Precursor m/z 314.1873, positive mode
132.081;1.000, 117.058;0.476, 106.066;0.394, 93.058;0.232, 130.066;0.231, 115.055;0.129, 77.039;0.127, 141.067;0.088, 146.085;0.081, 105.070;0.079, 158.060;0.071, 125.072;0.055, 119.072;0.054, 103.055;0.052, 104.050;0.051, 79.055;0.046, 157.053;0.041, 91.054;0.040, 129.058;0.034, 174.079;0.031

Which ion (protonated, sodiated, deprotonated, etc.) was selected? [M+H]+
Which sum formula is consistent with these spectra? C18H23N3O2
Annotate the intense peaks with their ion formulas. 132.081 C9H10N+; 117.058 C8H7N+; 106.066 C7H8N+
Going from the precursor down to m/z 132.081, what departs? C9H14N2O2
What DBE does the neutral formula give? 9
Annotation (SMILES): n1(C)c(CN(c2ccccc2)C2CCCC2)cc(=O)n(C)c1=O
Substance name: 6-{[cyclopentyl(phenyl)amino]methyl}-1,3-dimethyl-1,2,3,4-tetrahydropyrimidine-2,4-dione
Instrument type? Bruker timsTOF Pro 2
Energy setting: 60 eV
Collision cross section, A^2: 175.1
